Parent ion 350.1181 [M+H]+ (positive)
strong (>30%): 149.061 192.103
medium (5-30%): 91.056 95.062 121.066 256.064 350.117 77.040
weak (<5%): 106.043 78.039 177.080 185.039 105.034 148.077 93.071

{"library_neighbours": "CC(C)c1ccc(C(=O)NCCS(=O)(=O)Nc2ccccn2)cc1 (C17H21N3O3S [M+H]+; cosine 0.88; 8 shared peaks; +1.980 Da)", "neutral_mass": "349.1096", "candidate_formulas": "C11H22F3N3O2S2 (+0.8 ppm), C16H25ClFNS2 (+2.1 ppm), C16H19N3O4S (+3.4 ppm), C12H25ClFNO5S (-5.1 ppm); 86 CHNOPSFCl formulas within 10 ppm", "formula": "C16H19N3O4S", "fragments": "192.103 C11H14NO2+, 149.061 C9H9O2+, 121.066 C8H9O+, 95.062 C5H7N2+, 91.056 C7H7+", "smiles": "COc1cc(C(=O)NCCS(=O)(=O)Nc2ccccn2)ccc1C", "instrument": "Bruker timsTOF Pro 2", "collision_energy": "stepped 20/40/60 eV"}
